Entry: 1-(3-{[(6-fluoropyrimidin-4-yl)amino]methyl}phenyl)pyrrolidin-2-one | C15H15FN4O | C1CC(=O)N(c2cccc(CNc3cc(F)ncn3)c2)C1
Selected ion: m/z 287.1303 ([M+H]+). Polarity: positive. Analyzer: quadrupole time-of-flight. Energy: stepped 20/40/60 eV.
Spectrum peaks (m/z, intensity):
#m/z	Rel. Int.	Annotation
91.0548	0.07	C7H7+
117.0609	0.03
118.0660	0.07
119.0746	0.06
129.0704	0.02	C10H9+
130.0663	0.05
131.0742	0.05
146.0973	0.13
174.0929	1.00	C11H12NO+
287.1309	0.08	C15H16FN4O+
Collision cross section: 160.8
